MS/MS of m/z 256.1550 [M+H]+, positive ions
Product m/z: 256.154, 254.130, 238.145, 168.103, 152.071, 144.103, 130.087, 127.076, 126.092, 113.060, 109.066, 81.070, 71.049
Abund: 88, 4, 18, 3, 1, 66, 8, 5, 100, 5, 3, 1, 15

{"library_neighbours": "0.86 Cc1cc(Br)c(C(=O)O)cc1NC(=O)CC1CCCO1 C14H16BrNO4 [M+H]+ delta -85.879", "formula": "C13H21NO4", "fragments": "238.145 C13H20NO3+; 144.103 C7H14NO2+; 130.087 C6H12NO2+; 127.076 C7H11O2+; 126.092 C7H12NO+; 113.060 C6H9O2+; 71.049 C4H7O+", "smiles": "O=C(CC1CCCO1)NC1CCC(C(=O)O)CC1", "instrument": "Bruker timsTOF Pro 2", "collision_energy": "20 eV", "ccs": "158.8"}
